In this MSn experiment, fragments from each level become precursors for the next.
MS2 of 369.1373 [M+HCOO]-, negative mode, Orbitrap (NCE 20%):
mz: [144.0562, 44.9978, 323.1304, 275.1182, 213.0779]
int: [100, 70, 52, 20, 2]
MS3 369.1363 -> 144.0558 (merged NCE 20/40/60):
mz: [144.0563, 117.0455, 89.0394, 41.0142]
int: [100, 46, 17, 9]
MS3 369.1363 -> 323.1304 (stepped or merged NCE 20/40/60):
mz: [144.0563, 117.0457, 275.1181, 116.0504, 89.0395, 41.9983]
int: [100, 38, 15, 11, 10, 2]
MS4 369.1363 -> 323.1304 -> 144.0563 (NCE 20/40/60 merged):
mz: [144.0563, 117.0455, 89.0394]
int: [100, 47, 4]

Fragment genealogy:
C19H18FN4O3- -(C11H12FNO3)-> C8H6N3-
C19H18FN4O3- -(CH2O2)-> C18H16FN4O- -(C10H10FNO)-> C8H6N3-
Q: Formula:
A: C18H17FN4O
Q: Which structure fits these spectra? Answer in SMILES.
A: C(CNC(=O)c1cccc(C)c1F)n1cc(-c2ccccc2)nn1
